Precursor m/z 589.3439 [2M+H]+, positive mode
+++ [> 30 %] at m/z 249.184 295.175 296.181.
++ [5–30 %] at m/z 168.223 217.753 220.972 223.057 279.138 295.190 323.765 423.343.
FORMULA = C14H22N4O3
PRECURSOR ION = C28H45N8O6+
FRAGMENTS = 295.175 C14H23N4O3+
RDBE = 6
INSTRUMENT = Bruker timsTOF Pro 2
COLLISION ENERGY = stepped 20/40/60 eV
CCS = 240.5
